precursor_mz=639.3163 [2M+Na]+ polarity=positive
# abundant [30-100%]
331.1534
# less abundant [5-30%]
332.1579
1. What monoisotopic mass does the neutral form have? 308.1637
2. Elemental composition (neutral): C18H20N4O
3. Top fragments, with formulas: 331.1534 C18H20N4NaO+
4. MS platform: Bruker timsTOF Pro 2
5. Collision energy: 20 eV
6. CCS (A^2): 291.7
